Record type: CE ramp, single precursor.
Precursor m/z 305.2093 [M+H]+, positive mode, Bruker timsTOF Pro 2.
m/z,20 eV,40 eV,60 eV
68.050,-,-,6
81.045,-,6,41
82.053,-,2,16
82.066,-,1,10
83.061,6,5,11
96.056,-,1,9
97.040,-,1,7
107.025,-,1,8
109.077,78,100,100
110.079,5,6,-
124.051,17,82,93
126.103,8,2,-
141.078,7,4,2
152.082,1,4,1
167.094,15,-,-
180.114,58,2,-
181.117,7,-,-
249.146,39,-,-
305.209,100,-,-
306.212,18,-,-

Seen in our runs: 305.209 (C15H25N6O+) tops the low-energy scan, 109.077 (C6H9N2+) tops the high-energy scan.
Annotate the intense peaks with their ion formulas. 249.146 C11H17N6O+, 180.114 C9H14N3O+, 167.094 C7H11N4O+, 124.051 C5H6N3O+, 109.077 C6H9N2+, 83.061 C4H7N2+, 82.053 C4H6N2+, 81.045 C4H5N2+
Molecular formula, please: C15H24N6O
What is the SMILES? N(C(=O)NC(C)c1cnn(C)c1)c1cnn(C(C)CC)c1C
